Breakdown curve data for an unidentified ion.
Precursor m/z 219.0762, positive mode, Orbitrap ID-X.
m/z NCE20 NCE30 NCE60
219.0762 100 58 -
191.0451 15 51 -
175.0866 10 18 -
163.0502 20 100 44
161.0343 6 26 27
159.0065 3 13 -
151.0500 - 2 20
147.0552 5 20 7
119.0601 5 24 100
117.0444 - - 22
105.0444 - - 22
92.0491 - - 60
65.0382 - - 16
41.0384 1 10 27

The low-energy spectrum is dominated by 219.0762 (C11H11N2O3+), the high-energy spectrum by 119.0601 (C7H7N2+).
Give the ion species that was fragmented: [M+H]+
What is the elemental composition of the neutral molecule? C11H10N2O3
Please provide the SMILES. O=C(O)c1ccc2[nH]c(=O)n(C3CC3)c2c1
